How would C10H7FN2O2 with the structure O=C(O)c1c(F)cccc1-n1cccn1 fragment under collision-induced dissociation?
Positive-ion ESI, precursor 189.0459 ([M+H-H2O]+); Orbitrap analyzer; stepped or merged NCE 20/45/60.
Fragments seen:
strong (>30%): 189.0459 [C10H6FN2O+]
medium (5-30%): 92.0253 [C6H4O+] 107.0288 [C7H4F+] 114.0335 134.0397 141.0445 [C9H5N2+] 148.0189
weak (<5%): 75.0226 [C6H3+] 122.0159 [C7H3FO+] 162.0348 171.0352 [C10H4FN2+]
